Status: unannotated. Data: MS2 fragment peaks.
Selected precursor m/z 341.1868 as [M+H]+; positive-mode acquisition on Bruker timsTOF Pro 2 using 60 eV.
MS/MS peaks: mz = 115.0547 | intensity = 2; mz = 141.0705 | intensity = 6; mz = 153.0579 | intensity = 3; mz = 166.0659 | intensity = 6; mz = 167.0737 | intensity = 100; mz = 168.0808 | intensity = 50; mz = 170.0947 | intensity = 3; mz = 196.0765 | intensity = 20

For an [M+H]+ ion, the uncharged species has mass 341.1868 - 1.0073 = 340.1795 Da.
The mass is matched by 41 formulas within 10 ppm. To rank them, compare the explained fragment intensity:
C20H24N2O3 +2.4 ppm, 73%
C18H21FN6 -4.8 ppm, 62%
C13H21FN8O2 +7.0 ppm, 59%
C15H22F2N6O -8.2 ppm, 59%
C14H25N6O2P +5.5 ppm, 57%
Most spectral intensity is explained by C20H24N2O3; it sits at +2.4 ppm with RDBE 10.
With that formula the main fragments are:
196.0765 C13H10NO+, loss of C7H15NO2
168.0808 C12H10N+, loss of C8H15NO3
167.0737 C12H9N+, loss of C8H16NO3
166.0659 C12H8N+, loss of C8H17NO3
Here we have 2-methyl-N-[1-(oxolan-3-yloxy)propan-2-yl]-3-(pyridin-2-yl)benzamide, C20H24N2O3, whose SMILES is Cc1c(C(=O)NC(C)COC2CCOC2)cccc1-c1ccccn1.
